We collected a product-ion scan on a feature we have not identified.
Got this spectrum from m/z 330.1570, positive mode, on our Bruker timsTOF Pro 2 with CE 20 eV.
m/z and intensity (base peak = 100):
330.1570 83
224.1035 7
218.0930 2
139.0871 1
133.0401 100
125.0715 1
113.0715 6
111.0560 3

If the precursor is [M+H]+, then M = 330.1570 - 1.0073 = 329.1497 Da.
Got 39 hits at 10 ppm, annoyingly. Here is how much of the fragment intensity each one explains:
C13H20FN5O4 -0.6 ppm, 100%
C16H19N5O3 +2.8 ppm, 100%
C14H21F2N5S +3.5 ppm, 100%
C11H20ClN9O +5.4 ppm, 100%
C10H20N9O2P +6.0 ppm, 100%
Result: C16H19N5O3 (+2.8 ppm, RDBE 10). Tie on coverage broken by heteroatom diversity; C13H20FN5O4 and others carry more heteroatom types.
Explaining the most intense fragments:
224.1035 C10H14N3O3+, loss of C6H6N2
133.0401 C7H5N2O+, loss of C9H15N3O2
113.0715 C5H9N2O+, loss of C11H11N3O2
111.0560 C5H7N2O+, loss of C11H13N3O2
Proposed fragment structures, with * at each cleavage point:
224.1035 *C(=O)N1CC(O)C(Oc2cnn(CC)c2)C1
133.0401 *C(=O)c1ccc(C#N)n1C
113.0715 *Oc1cnn(CC)c1
111.0560 *Oc1cnn(CC)c1
The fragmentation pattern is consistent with CCn1cc(OC2CN(C(=O)c3ccc(C#N)n3C)CC2O)cn1, formula C16H19N5O3.
